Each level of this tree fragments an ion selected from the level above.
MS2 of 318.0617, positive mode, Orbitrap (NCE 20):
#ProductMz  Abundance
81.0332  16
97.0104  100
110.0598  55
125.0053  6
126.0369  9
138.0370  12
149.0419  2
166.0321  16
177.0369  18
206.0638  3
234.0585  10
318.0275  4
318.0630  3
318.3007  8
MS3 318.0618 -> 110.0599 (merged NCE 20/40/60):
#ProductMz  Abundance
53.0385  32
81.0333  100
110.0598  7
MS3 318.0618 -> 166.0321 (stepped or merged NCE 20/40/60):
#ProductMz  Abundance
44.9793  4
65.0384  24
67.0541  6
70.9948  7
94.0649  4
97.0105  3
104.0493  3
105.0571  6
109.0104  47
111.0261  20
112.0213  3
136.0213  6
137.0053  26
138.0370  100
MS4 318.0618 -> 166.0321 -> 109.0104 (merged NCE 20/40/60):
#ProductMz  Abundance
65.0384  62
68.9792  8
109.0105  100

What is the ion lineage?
C16H16NO2S2+ -(C10H8OS2)-> C6H8NO+
C16H16NO2S2+ -(C8H8OS)-> C8H8NOS+ -(C2H3NO)-> C6H5S+
adduct	[M+H]+
formula	C16H15NO2S2
smiles	O=C(Cc1cccs1)N(Cc1ccoc1)Cc1cccs1
